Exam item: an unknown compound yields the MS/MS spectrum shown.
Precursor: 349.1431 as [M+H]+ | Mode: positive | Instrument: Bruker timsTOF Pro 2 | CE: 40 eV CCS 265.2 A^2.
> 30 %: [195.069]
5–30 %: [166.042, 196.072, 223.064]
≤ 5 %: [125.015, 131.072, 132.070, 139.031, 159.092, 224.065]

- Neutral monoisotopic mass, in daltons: 348.1353
- Formula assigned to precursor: C17H22ClN4O2+
- Product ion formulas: 223.064 C11H12ClN2O+; 195.069 C10H12ClN2+; 166.042 C9H9ClN+; 125.015 C7H6Cl+
- Formula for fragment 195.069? C10H12ClN2+
- Loss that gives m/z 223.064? C6H10N2O
- Which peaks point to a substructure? 125.015 = chlorobenzyl
- Identify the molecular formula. C17H21ClN4O2
- Double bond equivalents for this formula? 9
- Groups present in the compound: lactam; tertiary amine; benzene ring; piperazine; aryl chloride
- Putative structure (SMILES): CCCCc1noc(CN2CCNC(=O)C2c2ccccc2Cl)n1
- Compound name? 4-[(3-butyl-1,2,4-oxadiazol-5-yl)methyl]-3-(2-chlorophenyl)piperazin-2-one
